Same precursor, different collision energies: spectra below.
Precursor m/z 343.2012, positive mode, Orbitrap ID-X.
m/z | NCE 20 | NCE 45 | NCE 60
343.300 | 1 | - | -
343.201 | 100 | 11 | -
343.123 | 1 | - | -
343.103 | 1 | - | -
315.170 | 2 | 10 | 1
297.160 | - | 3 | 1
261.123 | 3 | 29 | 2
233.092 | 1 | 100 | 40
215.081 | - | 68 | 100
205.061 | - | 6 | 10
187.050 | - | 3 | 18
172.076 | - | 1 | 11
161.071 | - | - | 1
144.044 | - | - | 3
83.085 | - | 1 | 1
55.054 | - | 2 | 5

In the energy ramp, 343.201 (C20H27N2O3+) starts as the base peak and 215.081 (C12H11N2O2+) ends as it.
By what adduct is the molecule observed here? [M+H]+. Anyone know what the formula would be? C20H26N2O3. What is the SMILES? C1CCCCC1Nc1c(C(=O)OCC)cnc2ccc(OCC)cc12.
